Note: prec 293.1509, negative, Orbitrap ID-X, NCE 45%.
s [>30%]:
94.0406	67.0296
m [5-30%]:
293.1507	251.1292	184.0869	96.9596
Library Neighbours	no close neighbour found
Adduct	[M-H]-
Formula	C16H18N6
Smiles	CC(C)c1ccc2ncnc(NCc3nccc(N)n3)c2c1
